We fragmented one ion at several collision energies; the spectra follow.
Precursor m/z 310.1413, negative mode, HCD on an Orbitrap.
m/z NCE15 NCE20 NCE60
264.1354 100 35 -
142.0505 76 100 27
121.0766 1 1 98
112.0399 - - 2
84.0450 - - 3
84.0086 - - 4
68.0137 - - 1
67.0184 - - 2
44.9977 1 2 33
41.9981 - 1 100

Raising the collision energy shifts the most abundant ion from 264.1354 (C13H18N3O3-) to 41.9981 (CNO-).
Precursor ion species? [M+HCOO]-. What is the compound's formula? C13H19N3O3. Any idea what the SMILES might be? Cc1ccc(NC(=O)NC2(CO)CCOC2)c(C)n1.
